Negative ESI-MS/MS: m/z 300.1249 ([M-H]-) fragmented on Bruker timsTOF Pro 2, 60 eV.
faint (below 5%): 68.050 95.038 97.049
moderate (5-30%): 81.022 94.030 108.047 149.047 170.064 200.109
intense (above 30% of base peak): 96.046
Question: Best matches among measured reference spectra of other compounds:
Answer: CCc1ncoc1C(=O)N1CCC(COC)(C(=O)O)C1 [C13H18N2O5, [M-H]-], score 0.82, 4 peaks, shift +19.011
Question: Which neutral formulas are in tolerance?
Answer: C9H21ClFN5O3 (+1.6 ppm), C17H19NO4 (+2.6 ppm), C15H21F2NOS (+3.3 ppm), C18H20FNS (+7.1 ppm); 31 CHNOPSFCl formulas within 10 ppm
Question: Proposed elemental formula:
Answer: C17H19NO4
Question: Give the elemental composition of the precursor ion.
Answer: C17H18NO4-
Question: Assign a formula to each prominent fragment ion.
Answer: 108.047 C6H6NO-; 96.046 C5H6NO-; 95.038 C5H5NO-; 94.030 C5H4NO-
Question: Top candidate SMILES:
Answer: CC(C)(Cc1ccccc1)C(=O)NCc1ccc(C(=O)O)o1
